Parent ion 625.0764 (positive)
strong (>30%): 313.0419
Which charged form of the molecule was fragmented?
[2M+H]+
What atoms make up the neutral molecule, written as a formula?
C13H13ClN2O3S
Formula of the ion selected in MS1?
C26H27Cl2N4O6S2+
Instrument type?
Bruker timsTOF Pro 2
Energy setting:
20 eV
CCS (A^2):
215.8
